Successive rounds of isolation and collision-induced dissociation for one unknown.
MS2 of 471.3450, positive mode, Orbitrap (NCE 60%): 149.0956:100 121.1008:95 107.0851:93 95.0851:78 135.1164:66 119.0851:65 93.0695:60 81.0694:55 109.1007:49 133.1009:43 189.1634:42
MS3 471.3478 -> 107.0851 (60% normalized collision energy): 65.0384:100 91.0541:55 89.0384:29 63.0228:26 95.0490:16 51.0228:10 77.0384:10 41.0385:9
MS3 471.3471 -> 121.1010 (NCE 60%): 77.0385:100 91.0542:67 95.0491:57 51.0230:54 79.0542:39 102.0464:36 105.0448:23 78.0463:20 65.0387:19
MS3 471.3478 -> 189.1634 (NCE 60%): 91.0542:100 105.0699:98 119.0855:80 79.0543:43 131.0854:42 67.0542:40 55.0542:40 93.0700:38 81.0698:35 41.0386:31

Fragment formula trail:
C30H47O4+ -(C22H36O4)-> C8H11+
C30H47O4+ -(C21H34O4)-> C9H13+
C30H47O4+ -(C16H26O4)-> C14H21+
How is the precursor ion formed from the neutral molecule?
[M+H]+
Best-fit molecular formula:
C30H46O4
Biosynthetic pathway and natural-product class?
Terpenoids; Triterpenoids; Oleanane triterpenoids
2D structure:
CC1(C(=O)O)CCC2(C)CCC3(C)C(=CC(=O)C4C5(C)CCC(O)C(C)(C)C5CCC43C)C2C1
